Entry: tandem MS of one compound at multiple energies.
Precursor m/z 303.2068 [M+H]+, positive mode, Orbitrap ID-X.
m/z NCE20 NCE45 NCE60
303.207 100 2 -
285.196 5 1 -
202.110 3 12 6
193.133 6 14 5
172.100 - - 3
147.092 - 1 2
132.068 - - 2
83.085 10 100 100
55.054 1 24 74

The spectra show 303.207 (C18H27N2O2+) as the strongest signal at low energy, with 83.085 (C6H11+) taking its place at high energy.
Elemental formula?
C18H26N2O2
SMILES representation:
Cc1ccc(N2CCOCC2)c(NC(=O)C2CCCCC2)c1
